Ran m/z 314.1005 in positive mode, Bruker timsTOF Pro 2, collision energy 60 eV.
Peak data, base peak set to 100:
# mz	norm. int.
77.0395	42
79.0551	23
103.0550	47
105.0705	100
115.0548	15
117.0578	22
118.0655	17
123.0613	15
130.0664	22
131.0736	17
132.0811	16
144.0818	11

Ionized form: [M+H]+. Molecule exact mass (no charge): 313.0926. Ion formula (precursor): C15H15F3NO3+. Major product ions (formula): 132.0811 C9H10N+, 123.0613 C5H9F2O+, 118.0655 C8H8N+, 117.0578 C8H7N+. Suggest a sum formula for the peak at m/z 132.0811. C9H10N+. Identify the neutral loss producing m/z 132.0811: C6H5F3O3. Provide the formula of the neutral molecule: C15H14F3NO3. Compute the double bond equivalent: 8. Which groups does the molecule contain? carboxylic acid, amide, benzene ring, pyrrolidine, trifluoromethyl. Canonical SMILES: O=C(C1Cc2ccccc21)N1CCC(C(=O)O)(C(F)(F)F)C1.
